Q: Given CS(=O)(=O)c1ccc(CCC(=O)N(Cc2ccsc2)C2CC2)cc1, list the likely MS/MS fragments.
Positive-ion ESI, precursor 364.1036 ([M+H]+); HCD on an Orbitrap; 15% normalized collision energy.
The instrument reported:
364.1031 (24.0) [C18H22NO3S2+] 280.1003 (19.5) [C14H18NO3S+] 154.0683 (60.7) [C8H12NS+] 137.0418 (2.6) [C8H9S+] 97.0105 (100.0) [C5H5S+] 70.0650 (59.9) [C4H8N+]
